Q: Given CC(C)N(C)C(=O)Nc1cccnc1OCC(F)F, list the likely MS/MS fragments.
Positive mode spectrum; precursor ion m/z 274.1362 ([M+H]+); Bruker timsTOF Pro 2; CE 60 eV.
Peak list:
intense (above 30% of base peak):
82.053 [C4H6N2+]; 110.048
moderate (5-30%):
81.045 [C4H5N2+]; 91.029 [C5H3N2+]; 92.037 [C5H4N2+]; 93.045 [C5H5N2+]; 119.024 [C6H3N2O+]; 136.027 [C6H4N2O2+]
